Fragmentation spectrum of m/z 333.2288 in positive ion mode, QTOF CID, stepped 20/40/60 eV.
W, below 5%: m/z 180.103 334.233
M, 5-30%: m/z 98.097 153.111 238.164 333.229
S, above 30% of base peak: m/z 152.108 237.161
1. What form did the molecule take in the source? [M+H]+
2. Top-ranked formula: C18H28N4O2
3. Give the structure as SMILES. CCN1CC(C(=O)N2CCCCC2Cn2nc(C)cc2C)CC1=O
